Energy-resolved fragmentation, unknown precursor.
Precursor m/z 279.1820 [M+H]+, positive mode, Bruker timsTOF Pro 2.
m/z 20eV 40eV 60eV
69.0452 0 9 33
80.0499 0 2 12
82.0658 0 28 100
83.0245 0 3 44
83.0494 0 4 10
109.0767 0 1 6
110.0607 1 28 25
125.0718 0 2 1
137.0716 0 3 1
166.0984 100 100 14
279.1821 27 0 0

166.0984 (C8H12N3O+) is most intense at low collision energy but is overtaken by 82.0658 (C5H8N+) at high collision energy.
Which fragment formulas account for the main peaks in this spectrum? 166.0984 C8H12N3O+, 110.0607 C6H8NO+, 83.0494 C5H7O+, 83.0245 C3H3N2O+, 82.0658 C5H8N+, 80.0499 C5H6N+, 69.0452 C3H5N2+
Molecular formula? C14H22N4O2
Putative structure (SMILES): Cc1noc(C2CCN(CC(=O)N(C)CC3CC3)C2)n1
